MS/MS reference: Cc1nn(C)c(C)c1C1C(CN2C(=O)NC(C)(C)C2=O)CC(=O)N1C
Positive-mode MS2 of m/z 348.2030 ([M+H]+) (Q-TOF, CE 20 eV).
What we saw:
110.0602:100[C6H8NO+] 220.1451:9[C12H18N3O+] 238.1192:61[C11H16N3O3+] 289.1659:4[C15H21N4O2+] 348.2036:14[C17H26N5O3+]
Collision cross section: 184.7
